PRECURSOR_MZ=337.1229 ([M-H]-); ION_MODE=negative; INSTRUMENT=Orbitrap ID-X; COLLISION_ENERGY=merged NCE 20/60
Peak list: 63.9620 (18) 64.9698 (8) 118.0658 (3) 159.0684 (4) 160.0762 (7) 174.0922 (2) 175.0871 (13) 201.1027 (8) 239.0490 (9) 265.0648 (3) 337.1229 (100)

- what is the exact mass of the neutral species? 338.1300
- formula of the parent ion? C16H21N2O4S-
- For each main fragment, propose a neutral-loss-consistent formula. 239.0490 C10H11N2O3S-; 64.9698 HO2S-; 63.9620 O2S-
- Identify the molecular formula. C16H22N2O4S
- Rings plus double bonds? 7
- Resolved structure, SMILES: C1CC(=O)Nc2ccc(S(=O)(=O)NC3CCC(O)CC3)cc2C1
